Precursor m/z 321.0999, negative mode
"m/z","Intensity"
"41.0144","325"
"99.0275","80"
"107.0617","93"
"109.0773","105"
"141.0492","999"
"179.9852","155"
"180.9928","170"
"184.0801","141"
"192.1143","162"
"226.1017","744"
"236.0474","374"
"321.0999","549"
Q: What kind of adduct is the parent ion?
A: [M-H]-
Q: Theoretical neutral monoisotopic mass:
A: 322.1075
Q: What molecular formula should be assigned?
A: C12H17F3N4OS
Q: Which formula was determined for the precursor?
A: C12H16F3N4OS-
Q: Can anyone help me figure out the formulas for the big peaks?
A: 236.0474 C8H9F3N3S-; 179.9852 C4HF3N3S-; 109.0773 C6H9N2-; 107.0617 C6H7N2-
Q: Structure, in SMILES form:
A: CCCNC(=O)C1CCCN(c2nc(C(F)(F)F)ns2)C1
Q: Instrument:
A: Orbitrap ID-X, MSn scans merged into one pseudo-MS2
Q: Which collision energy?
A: merged NCE 20/30/40/60
